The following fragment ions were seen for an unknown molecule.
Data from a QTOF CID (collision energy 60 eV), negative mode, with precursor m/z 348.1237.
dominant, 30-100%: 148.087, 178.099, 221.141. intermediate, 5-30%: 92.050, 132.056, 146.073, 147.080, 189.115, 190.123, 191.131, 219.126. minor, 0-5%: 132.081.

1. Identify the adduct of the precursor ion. [M-H]-
2. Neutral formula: C16H20ClN5O2
3. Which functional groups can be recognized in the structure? amide, methoxy, pyrrolidine, aryl chloride
4. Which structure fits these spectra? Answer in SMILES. COCc1n[nH]c(C2CN(C(=O)c3cc(Cl)c[nH]3)CC2C2CC2)n1
